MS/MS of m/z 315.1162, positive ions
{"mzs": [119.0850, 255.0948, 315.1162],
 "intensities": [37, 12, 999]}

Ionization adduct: [M+H]+. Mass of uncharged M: 314.1089. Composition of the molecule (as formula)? C17H18N2O2S. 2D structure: COC(=O)CSc1nc(-c2ccccc2)nc2c1CCCC2. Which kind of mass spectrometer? Orbitrap ID-X. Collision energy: 20% (normalized).
